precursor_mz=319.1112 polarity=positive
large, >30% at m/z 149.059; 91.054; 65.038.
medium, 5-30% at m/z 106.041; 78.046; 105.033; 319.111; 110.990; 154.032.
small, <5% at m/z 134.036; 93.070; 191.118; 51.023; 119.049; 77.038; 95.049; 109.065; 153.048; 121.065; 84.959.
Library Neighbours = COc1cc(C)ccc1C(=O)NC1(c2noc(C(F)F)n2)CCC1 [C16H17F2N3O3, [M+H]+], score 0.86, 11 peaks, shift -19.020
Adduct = [M+H]+
Formula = C16H18N2O3S
Fragments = 149.059 C9H9O2+, 106.041 C7H6O+, 91.054 C7H7+
Diagnostic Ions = 105.033 = benzoyl; 77.038 = phenyl
Smiles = COc1c(C)cccc1C(=O)NCCNC(=O)c1cccs1
Instrument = Orbitrap ID-X, MSn scans merged into one pseudo-MS2
Collision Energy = merged NCE 20/30/40/60
